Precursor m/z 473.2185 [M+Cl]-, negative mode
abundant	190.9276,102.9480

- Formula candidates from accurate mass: C22H30N8O2 (-0.2 ppm), C21H35ClN6O2 (-4.3 ppm), C15H35FN10S2 (+4.4 ppm), C30H31FN2 (+4.5 ppm); 45 CHNOPSFCl formulas within 5 ppm
- Molecular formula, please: C22H30N8O2
- Composition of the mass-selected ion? C22H30ClN8O2-
- Which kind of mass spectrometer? Orbitrap ID-X
- Which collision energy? merged NCE 15/20/60
